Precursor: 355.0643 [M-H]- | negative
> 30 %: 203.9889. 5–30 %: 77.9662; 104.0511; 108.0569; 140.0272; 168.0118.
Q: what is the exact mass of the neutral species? 356.0710. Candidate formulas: C8H20F3N4O2PS2 (-0.5 ppm), C14H17ClN4O3S (+1.6 ppm), C12H19ClFN2O5P (+3.3 ppm), C20H12N4OS (-4.5 ppm), C17H19ClFO3P (-8.0 ppm); 144 CHNOPSFCl formulas within 10 ppm. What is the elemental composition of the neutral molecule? C14H17ClN4O3S. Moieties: sulfonamide; benzene ring; aryl chloride. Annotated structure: Cc1ccc(S(=O)(=O)NCC2CCOC2c2ncn[nH]2)c(Cl)c1. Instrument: Bruker timsTOF Pro 2. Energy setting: 40 eV. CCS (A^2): 177.4.
